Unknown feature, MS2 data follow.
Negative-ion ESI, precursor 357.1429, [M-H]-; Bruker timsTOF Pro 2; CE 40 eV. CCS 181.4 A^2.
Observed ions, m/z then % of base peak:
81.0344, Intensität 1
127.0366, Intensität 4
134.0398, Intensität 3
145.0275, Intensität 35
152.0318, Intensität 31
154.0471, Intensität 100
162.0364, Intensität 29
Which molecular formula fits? C17H21F3N2O3
SMILES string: COC1CCCCN(CC(=O)NCCc2ccc(F)c(F)c2F)C1=O
